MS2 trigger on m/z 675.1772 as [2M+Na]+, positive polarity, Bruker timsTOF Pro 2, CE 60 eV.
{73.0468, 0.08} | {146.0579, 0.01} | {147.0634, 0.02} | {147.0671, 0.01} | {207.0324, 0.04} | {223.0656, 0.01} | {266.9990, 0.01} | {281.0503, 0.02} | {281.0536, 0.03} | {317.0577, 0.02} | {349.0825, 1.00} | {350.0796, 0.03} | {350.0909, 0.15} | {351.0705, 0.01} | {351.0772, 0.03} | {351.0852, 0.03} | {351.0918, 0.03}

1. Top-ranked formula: C14H18N2O5S
2. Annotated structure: COC(=O)c1sccc1NC(=O)C1CCCN(C(=O)OC)C1
